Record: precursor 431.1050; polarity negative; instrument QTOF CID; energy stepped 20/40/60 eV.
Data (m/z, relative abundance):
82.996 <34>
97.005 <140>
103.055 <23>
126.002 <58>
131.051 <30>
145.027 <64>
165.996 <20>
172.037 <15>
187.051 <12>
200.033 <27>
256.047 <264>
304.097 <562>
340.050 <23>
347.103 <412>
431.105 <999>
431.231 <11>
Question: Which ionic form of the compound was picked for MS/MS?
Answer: [M-H]-
Question: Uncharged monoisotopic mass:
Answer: 432.1119
Question: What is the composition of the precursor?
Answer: C22H18F3N2O2S-
Question: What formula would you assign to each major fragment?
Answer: 347.103 C21H16FN2S-, 145.027 C7H4F3-, 126.002 C5H4NOS-
Question: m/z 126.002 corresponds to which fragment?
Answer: C5H4NOS-
Question: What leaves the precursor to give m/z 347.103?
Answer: CH2F2O2
Question: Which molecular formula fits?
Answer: C22H19F3N2O2S
Question: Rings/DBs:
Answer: 13
Question: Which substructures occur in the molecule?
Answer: amide, benzene ring, thiophene, trifluoromethyl
Question: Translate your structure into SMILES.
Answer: O=C(NC(Cc1ccccc1)C(=O)NCc1cccc(C(F)(F)F)c1)c1cccs1
Question: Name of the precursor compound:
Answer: 3-phenyl-2-[(thiophen-2-yl)formamido]-N-{[3-(trifluoromethyl)phenyl]methyl}propanamide
